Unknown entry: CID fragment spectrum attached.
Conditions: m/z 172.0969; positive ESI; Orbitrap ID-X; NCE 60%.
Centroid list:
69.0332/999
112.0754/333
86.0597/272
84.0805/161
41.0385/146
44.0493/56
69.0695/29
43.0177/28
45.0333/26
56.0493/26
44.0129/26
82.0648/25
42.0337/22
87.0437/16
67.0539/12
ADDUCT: [M+H]+
FORMULA: C8H13NO3
SMILES: CC(CC(=O)O)N1CCCC1=O
NAME: 3-(2-oxopyrrolidin-1-yl)butanoic acid
